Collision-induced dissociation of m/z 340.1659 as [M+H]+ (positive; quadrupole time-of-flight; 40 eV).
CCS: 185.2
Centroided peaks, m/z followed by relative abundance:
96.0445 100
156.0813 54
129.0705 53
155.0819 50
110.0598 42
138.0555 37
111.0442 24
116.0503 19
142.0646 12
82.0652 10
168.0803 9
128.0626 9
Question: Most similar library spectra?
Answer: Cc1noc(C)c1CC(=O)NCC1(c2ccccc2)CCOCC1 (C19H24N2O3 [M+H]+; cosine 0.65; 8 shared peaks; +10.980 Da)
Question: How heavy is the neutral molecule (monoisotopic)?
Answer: 339.1583
Question: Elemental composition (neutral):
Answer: C19H21N3O3
Question: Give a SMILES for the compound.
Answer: C1(NC(=O)c2c(CC)noc2C)(c2cccc(C#N)c2)CCOCC1
